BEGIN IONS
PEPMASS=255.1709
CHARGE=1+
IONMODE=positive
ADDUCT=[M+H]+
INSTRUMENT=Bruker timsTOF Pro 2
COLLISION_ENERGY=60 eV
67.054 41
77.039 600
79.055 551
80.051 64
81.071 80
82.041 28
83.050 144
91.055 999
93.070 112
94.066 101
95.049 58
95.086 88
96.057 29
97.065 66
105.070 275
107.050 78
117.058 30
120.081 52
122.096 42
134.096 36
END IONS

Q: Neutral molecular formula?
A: C13H22N2O3
Q: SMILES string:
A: COC(=O)N1CC(NC2C3CCOC3C2(C)C)C1
Q: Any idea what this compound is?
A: methyl 3-({7,7-dimethyl-2-oxabicyclo[3.2.0]heptan-6-yl}amino)azetidine-1-carboxylate
